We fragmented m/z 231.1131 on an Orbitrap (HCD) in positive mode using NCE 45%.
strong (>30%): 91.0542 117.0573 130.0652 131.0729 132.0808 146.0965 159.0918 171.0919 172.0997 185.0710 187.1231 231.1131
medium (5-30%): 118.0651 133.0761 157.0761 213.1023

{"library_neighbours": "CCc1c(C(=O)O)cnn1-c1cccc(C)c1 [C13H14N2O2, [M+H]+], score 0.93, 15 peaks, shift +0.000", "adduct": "[M+H]+", "formula": "C13H14N2O2", "neutral_losses": "H2O (water) to 213.1023, CO2 (carbon dioxide) to 187.1231", "smiles": "CCc1c(C(=O)O)cnn1-c1ccc(C)cc1"}
